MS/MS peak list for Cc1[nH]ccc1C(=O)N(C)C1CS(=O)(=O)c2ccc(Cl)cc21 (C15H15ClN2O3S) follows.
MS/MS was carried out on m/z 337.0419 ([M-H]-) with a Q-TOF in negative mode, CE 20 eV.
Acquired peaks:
strong (>30%): 230.005 [C9H9ClNO2S-]
medium (5-30%): 166.043 [C9H9ClN-]
weak (<5%): 337.043 [C15H14ClN2O3S-]
Ion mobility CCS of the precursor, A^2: 176.8
